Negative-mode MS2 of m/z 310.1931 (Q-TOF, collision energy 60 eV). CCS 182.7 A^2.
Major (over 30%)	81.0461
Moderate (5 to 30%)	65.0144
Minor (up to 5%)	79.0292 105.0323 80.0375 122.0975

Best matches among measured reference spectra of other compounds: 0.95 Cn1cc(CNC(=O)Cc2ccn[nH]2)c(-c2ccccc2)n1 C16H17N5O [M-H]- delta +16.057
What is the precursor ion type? [M-H]-
Formula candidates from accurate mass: C19H25N3O (+2.0 ppm), C9H23F2N9O (+3.3 ppm), C18H30ClNO (-3.9 ppm); 16 CHNOPSFCl formulas within 10 ppm
Formula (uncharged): C19H25N3O
Product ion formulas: 81.0461 C4H5N2-, 79.0292 C4H3N2-, 65.0144 C3HN2-
Structure, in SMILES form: O=C(Cc1ccn[nH]1)NC(CC1CCCCC1)c1ccccc1
